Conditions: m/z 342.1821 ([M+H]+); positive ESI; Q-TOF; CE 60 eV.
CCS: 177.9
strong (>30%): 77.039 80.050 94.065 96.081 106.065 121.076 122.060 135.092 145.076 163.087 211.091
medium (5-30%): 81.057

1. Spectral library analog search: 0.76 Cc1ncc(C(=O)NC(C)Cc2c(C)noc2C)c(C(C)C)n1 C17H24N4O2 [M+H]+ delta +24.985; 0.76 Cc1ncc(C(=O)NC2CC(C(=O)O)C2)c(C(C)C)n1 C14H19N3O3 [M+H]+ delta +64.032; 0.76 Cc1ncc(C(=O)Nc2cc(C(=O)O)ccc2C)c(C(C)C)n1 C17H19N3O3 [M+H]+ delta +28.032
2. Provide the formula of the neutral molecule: C19H23N3O3
3. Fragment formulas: 163.087 C9H11N2O+, 145.076 C9H9N2+, 135.092 C8H11N2+, 122.060 C7H8NO+, 121.076 C7H9N2+, 106.065 C7H8N+, 94.065 C6H8N+, 77.039 C6H5+
4. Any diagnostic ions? 77.039 = phenyl
5. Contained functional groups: carboxylic acid; amide; benzene ring; pyrimidine
6. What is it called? 2-methyl-3-{4-[2-methyl-4-(propan-2-yl)pyrimidine-5-amido]phenyl}propanoic acid
7. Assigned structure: Cc1ncc(C(=O)Nc2ccc(CC(C)C(=O)O)cc2)c(C(C)C)n1
